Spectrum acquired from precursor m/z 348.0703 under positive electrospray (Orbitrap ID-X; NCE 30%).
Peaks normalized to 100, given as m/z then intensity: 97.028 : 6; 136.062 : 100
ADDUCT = [M+H]+
CANDIDATE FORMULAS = C10H14N5O7P (-0.2 ppm), C13H13N7OS2 (+2.1 ppm), C10H18ClNO10 (+3.2 ppm), C11H17Cl2F2N3O3 (+4.4 ppm), C18H15F2NS2 (+4.7 ppm); 51 CHNOPSFCl formulas within 5 ppm
FORMULA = C10H14N5O7P
CLASS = Purine nucleotides / Purine ribonucleotides
SMILES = Nc1ncnc2c1ncn2C1OC(COP(=O)(O)O)C(O)C1O
NAME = 5'-adenylic acid
REPORTED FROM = Homo sapiens, Caenorhabditis elegans, Phaseolus vulgaris and 1 more
